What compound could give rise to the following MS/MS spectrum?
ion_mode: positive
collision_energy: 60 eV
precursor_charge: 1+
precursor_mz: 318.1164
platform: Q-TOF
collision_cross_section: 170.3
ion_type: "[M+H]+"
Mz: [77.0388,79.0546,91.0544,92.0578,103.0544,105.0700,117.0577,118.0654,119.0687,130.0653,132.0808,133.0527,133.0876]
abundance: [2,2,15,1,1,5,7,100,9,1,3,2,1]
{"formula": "C17H19NO3S", "smiles": "COc1ccc(C)cc1S(=O)(=O)N1c2ccccc2CC1C", "name": "1-(2-methoxy-5-methylbenzenesulfonyl)-2-methyl-2,3-dihydro-1H-indole"}
